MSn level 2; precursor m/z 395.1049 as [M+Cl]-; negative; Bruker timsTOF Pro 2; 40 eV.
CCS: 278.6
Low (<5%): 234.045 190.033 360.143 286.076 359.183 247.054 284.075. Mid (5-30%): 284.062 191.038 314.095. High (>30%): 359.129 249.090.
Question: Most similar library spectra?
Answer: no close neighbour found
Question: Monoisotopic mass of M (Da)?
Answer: 360.1353
Question: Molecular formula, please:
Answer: C18H21ClN4O2
Question: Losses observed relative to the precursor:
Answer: ClH (hydrogen chloride) to 359.129
Question: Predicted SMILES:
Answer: Cc1[nH]c(-c2cccc(Cl)c2)nc1C(=O)N1CC2OCCN(C)C2C1
